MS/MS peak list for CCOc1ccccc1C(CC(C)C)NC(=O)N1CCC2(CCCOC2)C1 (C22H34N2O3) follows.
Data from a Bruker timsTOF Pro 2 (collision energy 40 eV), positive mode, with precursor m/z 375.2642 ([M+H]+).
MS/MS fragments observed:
[91.0546, 22] = C7H7+
[107.0496, 5] = C7H7O+
[107.0859, 11] = C8H11+
[117.0699, 2] = C9H9+
[135.0809, 100] = C9H11O+
[138.0914, 4] = C8H12NO+
[168.1024, 13] = C9H14NO2+
[185.1289, 4] = C9H17N2O2+
CCS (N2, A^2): 198.6
